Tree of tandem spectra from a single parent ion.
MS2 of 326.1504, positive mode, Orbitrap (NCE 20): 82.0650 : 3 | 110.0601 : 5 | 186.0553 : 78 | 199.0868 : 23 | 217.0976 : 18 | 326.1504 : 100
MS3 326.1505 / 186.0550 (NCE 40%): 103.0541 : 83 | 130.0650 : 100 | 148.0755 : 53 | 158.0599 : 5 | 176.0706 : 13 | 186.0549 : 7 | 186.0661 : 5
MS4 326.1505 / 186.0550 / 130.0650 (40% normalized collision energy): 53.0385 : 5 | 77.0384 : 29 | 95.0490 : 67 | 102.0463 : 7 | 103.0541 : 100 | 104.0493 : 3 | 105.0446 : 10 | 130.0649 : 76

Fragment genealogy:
C18H20N3O3+, minus C7H12N2O gives C11H8NO2+, minus C2O2 gives C9H8N+
adduct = [M+H]+
formula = C18H19N3O3
smiles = CN(Cc1conc1CC)C(=O)c1ccc2c(C)cc(=O)[nH]c2c1
